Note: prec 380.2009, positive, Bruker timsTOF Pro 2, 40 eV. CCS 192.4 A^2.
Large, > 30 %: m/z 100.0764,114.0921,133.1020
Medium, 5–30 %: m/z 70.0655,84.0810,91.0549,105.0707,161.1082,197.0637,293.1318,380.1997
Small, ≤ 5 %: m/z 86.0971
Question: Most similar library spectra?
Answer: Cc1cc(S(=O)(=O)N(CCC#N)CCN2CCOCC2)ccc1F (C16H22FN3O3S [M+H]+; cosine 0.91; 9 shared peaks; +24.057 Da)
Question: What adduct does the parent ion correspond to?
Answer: [M+H]+
Question: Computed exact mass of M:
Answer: 379.1930
Question: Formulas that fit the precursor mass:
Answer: C19H26F5NO (+0.4 ppm), C13H28F3N3O6 (+1.6 ppm), C19H29N3O3S (+1.7 ppm), C16H31Cl2N5O (+8.1 ppm); 55 CHNOPSFCl formulas within 10 ppm
Question: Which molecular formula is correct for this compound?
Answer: C19H29N3O3S
Question: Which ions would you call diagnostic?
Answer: 100.0764 = methylene-morpholinium; 91.0549 = benzyl/tropylium
Question: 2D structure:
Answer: CCC(C)c1ccc(S(=O)(=O)N(CCC#N)CCN2CCOCC2)cc1
